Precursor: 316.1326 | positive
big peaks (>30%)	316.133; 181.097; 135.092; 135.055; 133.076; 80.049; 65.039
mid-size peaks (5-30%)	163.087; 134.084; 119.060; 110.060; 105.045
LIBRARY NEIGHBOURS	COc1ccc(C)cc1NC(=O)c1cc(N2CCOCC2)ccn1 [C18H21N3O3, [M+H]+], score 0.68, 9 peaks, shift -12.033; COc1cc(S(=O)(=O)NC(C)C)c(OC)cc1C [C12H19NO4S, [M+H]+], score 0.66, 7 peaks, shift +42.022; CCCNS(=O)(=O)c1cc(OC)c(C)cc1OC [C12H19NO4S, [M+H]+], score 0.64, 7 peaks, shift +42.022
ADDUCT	[M+H]+
CANDIDATE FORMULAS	C13H21N3O4S (+0.1 ppm), C11H23F2N3OS2 (+0.8 ppm), C11H23FNO6P (+2.0 ppm), C12H19FN5O2P (-2.3 ppm); 20 CHNOPSFCl formulas within 5 ppm
FORMULA	C13H21N3O4S
GROUPS	carboxylic acid, sulfonamide, piperidine, imidazole
SMILES	CCCS(=O)(=O)N1CCCC(c2nc(C(=O)O)c(C)[nH]2)C1
INSTRUMENT	Orbitrap ID-X, MSn scans merged into one pseudo-MS2
COLLISION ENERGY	merged NCE 20/40/60
